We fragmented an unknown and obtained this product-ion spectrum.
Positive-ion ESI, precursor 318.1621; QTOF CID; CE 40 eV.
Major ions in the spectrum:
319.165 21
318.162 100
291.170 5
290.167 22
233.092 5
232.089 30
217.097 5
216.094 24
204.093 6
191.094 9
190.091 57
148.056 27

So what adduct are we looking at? [M+H]+
What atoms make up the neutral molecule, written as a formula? C17H20FN3O2
What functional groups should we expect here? amide, benzene ring, imidazole, aryl fluoride
Which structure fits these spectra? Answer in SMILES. Cc1nccn1-c1ccc(CNC(=O)C2OCCC2C)cc1F
